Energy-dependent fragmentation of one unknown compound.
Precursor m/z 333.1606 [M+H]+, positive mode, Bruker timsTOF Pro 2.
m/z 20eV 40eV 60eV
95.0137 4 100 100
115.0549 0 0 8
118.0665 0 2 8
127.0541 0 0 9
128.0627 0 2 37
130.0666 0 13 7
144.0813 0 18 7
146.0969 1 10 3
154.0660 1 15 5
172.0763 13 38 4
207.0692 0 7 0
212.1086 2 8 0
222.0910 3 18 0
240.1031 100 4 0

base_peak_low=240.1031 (C15H14NO2+); base_peak_high=95.0137 (C5H3O2+)
{"fragments": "240.1031 C15H14NO2+; 222.0910 C15H12NO+; 172.0763 C11H10NO+; 154.0660 C11H8N+; 144.0813 C10H10N+; 130.0666 C9H8N+; 128.0627 C10H8+; 95.0137 C5H3O2+", "formula": "C21H20N2O2", "smiles": "c1(N(C(=O)c2ccco2)C2CC(C)Nc3ccccc32)ccccc1"}
